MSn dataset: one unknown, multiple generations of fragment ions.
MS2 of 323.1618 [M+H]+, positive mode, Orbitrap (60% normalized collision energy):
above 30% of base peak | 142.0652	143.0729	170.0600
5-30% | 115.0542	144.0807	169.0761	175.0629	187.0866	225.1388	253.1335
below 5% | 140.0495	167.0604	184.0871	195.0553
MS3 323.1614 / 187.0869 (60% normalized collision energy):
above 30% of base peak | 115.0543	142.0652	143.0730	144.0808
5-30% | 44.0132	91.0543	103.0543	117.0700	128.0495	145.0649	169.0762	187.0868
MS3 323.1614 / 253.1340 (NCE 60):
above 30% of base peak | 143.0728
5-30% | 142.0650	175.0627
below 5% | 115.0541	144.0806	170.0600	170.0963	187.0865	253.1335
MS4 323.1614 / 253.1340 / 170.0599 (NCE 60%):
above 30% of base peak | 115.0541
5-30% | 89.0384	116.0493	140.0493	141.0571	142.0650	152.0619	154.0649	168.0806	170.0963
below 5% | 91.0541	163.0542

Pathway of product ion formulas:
C17H19N6O+, minus C6H8N4 gives C11H11N2O+
C17H19N6O+, minus CH2N4 gives C16H17N2O+, minus C5H9N gives C11H8NO+
Which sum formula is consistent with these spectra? C17H18N6O. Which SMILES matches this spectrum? Cc1ccnc2ccc(C(=O)NC3(c4nn[nH]n4)CCCC3)cc12.
